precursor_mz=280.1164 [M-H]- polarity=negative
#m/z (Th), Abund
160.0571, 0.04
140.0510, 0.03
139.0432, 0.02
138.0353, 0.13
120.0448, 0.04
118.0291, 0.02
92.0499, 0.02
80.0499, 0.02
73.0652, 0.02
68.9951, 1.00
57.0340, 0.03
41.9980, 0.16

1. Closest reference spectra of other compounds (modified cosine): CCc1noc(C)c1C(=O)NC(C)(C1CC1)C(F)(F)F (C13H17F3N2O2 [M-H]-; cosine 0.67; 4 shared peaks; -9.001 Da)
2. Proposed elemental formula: C12H18F3NO3
3. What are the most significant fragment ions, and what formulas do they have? 120.0448 C7H6NO-, 68.9951 CF3-, 41.9980 CNO-
4. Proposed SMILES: CC(C)(C)OC(=O)N1CCC(C(=O)C(F)(F)F)CC1
5. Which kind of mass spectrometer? Orbitrap ID-X
6. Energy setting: NCE 60
